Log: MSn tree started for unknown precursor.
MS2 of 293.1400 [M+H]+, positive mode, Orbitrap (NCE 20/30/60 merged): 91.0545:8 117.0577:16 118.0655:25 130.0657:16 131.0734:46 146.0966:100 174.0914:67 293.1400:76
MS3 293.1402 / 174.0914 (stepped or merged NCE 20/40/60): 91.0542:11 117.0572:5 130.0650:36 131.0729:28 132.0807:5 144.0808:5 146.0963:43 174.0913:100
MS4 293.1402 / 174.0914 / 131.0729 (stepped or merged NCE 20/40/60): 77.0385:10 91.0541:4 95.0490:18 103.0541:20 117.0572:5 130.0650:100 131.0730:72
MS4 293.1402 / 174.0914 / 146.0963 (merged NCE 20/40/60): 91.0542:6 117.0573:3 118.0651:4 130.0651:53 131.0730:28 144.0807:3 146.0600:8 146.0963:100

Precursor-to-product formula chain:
C17H17N4O+, minus C6H5N3 gives C11H12NO+, minus C2H3O gives C9H9N+
C17H17N4O+, minus C6H5N3 gives C11H12NO+, minus CO gives C10H12N+
Which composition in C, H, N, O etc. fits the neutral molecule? C17H16N4O
SMILES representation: CC1Cc2ccccc2N1C(=O)Cn1nnc2ccccc21
